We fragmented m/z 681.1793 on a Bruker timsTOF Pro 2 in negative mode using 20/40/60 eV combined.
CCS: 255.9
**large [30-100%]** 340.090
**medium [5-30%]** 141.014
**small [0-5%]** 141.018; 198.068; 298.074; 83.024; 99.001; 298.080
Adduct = [2M-H]-
Neutral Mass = 341.0946
Formula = C16H15N5O2S
Groups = amide, benzene ring, imidazole, thiazole
Name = 2-acetamido-N-{3-[(1H-imidazol-1-yl)methyl]phenyl}-1,3-thiazole-4-carboxamide
Smiles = CC(=O)Nc1nc(C(=O)Nc2cccc(Cn3ccnc3)c2)cs1
